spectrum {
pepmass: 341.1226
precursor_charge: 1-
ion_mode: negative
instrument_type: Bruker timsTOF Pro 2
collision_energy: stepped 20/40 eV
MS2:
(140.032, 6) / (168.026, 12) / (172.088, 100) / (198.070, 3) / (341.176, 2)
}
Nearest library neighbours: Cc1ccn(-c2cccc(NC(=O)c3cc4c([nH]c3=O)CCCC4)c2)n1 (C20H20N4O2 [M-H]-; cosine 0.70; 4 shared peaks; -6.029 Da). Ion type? [M-H]-. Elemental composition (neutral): C18H16F2N4O. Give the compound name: 1-[(3,4-difluorophenyl)methyl]-3-(5-methyl-1-phenyl-1H-pyrazol-3-yl)urea. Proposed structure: c1c(CNC(=O)Nc2cc(C)n(-c3ccccc3)n2)ccc(F)c1F.
